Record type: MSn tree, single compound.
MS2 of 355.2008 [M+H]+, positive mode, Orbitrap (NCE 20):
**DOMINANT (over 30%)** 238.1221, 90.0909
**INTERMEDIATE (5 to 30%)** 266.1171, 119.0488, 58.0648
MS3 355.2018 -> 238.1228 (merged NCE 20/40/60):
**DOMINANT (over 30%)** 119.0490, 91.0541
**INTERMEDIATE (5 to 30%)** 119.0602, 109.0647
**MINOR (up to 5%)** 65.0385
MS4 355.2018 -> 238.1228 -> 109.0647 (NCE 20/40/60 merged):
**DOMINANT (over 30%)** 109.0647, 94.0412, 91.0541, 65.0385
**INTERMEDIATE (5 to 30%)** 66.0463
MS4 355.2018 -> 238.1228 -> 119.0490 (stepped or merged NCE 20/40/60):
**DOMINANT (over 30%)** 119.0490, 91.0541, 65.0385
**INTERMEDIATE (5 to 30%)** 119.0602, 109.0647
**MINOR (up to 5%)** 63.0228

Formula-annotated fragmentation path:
C21H27N2O3+ -(C5H11NO2)-> C16H16NO+ -(C8H9N)-> C8H7O+
What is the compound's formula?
C21H26N2O3
Which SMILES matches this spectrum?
COCCCNC(=O)C(Cc1ccccc1)NC(=O)c1ccc(C)cc1
